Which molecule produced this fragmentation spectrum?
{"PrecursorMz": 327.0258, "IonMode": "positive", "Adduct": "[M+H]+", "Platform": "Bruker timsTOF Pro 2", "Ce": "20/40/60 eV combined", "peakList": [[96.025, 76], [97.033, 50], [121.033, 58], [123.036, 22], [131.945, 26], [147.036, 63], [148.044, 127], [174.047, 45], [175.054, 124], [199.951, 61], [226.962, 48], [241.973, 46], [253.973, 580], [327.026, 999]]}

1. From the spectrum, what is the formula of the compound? C12H12BrFN4O
2. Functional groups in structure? amide; pyridine; pyrazole; aryl fluoride; aryl bromide
3. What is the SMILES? CCNC(=O)Cn1cc(Br)c(-c2ccc(F)cn2)n1
